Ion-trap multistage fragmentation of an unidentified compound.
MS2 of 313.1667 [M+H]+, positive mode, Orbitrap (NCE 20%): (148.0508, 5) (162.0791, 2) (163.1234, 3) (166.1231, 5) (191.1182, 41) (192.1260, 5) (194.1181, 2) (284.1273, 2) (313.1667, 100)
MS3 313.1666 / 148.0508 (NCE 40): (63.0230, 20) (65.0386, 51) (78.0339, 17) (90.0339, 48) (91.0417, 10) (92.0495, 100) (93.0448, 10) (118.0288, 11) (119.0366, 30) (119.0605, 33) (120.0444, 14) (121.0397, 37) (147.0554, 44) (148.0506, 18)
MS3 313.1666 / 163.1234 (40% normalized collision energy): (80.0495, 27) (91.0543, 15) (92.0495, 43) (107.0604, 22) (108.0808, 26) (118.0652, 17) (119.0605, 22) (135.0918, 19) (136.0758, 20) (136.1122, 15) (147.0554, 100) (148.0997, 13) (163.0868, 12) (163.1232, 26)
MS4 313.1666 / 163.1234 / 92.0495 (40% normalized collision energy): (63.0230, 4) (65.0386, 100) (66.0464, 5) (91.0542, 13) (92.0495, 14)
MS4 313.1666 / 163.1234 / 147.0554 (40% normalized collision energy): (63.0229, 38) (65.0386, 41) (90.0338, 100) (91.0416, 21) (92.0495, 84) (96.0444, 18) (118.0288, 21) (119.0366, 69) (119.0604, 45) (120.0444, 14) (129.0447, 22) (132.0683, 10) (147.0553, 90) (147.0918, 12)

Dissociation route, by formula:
C17H21N4O2+, minus C10H15NO gives C7H6N3O+
C17H21N4O2+, minus C7H6N2O2 gives C10H15N2+, minus C4H9N gives C6H6N+
Q: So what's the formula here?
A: C17H20N4O2
Q: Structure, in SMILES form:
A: CCN(CC)c1ccc(C=NNC(=O)c2ccncc2)c(O)c1
